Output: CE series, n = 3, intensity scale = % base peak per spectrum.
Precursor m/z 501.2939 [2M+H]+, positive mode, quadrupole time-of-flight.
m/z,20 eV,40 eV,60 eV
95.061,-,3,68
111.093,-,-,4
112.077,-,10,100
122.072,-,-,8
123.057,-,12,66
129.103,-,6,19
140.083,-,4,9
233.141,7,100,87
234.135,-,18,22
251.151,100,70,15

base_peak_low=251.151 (C12H19N4O2+); base_peak_high=112.077 (C6H10NO+)
{"fragments": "251.151 C12H19N4O2+, 233.141 C12H17N4O+, 129.103 C6H13N2O+, 123.057 C6H7N2O+, 112.077 C6H10NO+, 95.061 C5H7N2+", "formula": "C12H18N4O2", "name": "2-(5-methyl-1H-pyrazol-3-yl)-N-(2-methyl-6-oxopiperidin-3-yl)acetamide", "smiles": "Cc1cc(CC(=O)NC2CCC(=O)NC2C)n[nH]1"}
